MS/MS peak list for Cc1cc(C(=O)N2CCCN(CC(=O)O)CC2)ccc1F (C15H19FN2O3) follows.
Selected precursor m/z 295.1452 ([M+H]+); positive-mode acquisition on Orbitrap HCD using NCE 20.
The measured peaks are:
[113.1072:305]
[116.0705:55]
[137.0396:1000]
[157.0970:48]
[194.0975:732]
[206.0975:43]
[249.1397:117]
[252.1030:61]
[295.1453:690]
